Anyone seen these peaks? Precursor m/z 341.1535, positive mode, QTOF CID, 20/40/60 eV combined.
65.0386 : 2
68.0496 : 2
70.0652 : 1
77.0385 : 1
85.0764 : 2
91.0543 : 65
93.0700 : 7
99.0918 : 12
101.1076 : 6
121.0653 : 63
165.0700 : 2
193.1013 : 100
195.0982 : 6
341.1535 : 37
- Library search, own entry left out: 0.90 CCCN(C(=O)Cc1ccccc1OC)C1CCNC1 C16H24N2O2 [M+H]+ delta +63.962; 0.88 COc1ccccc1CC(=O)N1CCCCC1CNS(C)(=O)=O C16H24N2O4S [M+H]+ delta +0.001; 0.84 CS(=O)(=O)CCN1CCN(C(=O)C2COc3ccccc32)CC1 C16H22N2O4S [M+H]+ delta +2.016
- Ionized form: [M+H]+
- Formula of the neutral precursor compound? C16H24N2O4S
- Give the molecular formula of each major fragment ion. 121.0653 C8H9O+, 101.1076 C5H13N2+, 99.0918 C5H11N2+, 93.0700 C7H9+, 91.0543 C7H7+
- Which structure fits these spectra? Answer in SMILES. C1CCN(C(=O)Cc2ccccc2OC)CCN1S(=O)(=O)CC
